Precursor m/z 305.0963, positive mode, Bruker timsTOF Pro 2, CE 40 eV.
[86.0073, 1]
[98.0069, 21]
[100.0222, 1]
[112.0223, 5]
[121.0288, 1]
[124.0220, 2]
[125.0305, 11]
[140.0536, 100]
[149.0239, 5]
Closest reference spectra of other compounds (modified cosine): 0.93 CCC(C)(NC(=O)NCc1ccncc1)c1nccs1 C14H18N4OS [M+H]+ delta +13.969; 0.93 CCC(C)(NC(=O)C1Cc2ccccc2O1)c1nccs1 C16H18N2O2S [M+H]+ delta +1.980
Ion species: [M+H]+
Monoisotopic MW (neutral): 304.0882
Candidate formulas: C15H16N2O3S (+2.8 ppm), C14H18ClFO4 (+4.1 ppm), C13H18FO5P (+4.7 ppm), C17H17ClO3 (+7.9 ppm), C7H15ClF2N6O3 (+9.2 ppm); 59 CHNOPSFCl formulas within 10 ppm
Candidate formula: C15H16N2O3S
Major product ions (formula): 149.0239 C8H5O3+; 140.0536 C7H10NS+; 125.0305 C6H7NS+; 112.0223 C5H6NS+
Q: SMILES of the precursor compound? CCC(C)(NC(=O)c1ccc(C(=O)O)cc1)c1nccs1
